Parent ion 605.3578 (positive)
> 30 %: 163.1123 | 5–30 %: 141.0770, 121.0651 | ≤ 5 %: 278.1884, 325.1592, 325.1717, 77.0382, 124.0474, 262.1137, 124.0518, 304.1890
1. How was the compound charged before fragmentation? [2M+H]+
2. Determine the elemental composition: C16H22N4O2
3. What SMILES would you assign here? COc1ccc(C(NC(=O)Nc2ccn(C)n2)C(C)C)cc1
4. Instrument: Bruker timsTOF Pro 2
5. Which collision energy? 40 eV
6. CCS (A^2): 247.4
